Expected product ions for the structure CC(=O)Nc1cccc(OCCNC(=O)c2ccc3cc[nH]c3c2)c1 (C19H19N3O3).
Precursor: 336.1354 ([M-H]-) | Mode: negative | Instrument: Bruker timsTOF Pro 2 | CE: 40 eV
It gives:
strong (>30%): 108.0453 [C6H6NO-] 141.0459 [C9H5N2-] 150.0560 [C8H8NO2-] 155.0613 [C10H7N2-] 185.0721 [C11H9N2O-]
weak (<5%): 115.0430 [C8H5N-]
Collision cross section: 176.9
